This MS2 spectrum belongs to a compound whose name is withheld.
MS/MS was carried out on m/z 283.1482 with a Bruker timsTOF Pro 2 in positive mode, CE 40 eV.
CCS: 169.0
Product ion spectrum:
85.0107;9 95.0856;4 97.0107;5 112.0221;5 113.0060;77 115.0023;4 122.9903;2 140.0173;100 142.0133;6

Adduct [M+H]+ -> M = 283.1482 - 1.0073 = 282.1409 Da
21 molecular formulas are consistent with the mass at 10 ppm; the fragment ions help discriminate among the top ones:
C9H17F3N6O -2.4 ppm, 49%
C14H22N2O2S +2.6 ppm, 95%
C9H23ClN6S +5.6 ppm, 90%
C11H20F2N2O4 +6.4 ppm, 10%
C7H19FN8OS +8.0 ppm, 49%
Record: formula C14H22N2O2S; mass accuracy +2.6 ppm; RDBE 5; chosen by fragment support.
Product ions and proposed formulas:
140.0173 C6H6NOS+, loss of C8H17NO
113.0060 C5H5OS+, loss of C9H18N2O
112.0221 C5H6NS+, loss of C9H17NO2
97.0107 C5H5S+, loss of C9H18N2O2
85.0107 C4H5S+, loss of C10H18N2O2
Structural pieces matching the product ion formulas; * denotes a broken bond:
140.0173 *Cc1cc(C(N)=O)cs1
113.0060 *C(=O)c1csc(*)c1
112.0221 *NCc1cc(*)cs1
97.0107 *Cc1cc(*)cs1
The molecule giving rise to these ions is COC1CCCCCC1NCc1cc(C(N)=O)cs1 (C14H22N2O2S).
